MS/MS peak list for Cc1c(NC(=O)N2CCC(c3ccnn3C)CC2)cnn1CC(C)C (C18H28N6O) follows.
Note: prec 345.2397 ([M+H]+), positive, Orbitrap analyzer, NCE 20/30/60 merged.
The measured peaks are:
m/z, int, assignment
180.1131, 100, C9H14N3O+
124.0505, 59, C5H6N3O+
166.1339, 43, C9H16N3+
345.2396, 29, C18H29N6O+
57.0699, 26, C4H9+
192.1132, 19, C10H14N3O+
84.0808, 15, C5H10N+
56.0496, 6, C3H6N+
81.0448, 5, C4H5N2+
55.0543, 3, C4H7+
95.0604, 2, C5H7N2+
41.0387, 2, C3H5+
